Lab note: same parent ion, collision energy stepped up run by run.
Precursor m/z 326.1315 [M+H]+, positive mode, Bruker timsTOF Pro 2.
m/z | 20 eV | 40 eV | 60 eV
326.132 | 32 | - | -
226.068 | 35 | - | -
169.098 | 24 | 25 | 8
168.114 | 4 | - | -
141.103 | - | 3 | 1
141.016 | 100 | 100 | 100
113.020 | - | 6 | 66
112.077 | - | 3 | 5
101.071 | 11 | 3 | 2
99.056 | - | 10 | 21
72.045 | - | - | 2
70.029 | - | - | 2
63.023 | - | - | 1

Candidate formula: C15H17F2N3O3. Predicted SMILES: O=C1CN(C(=O)CCCNC(=O)c2ccc(F)cc2F)CCN1.
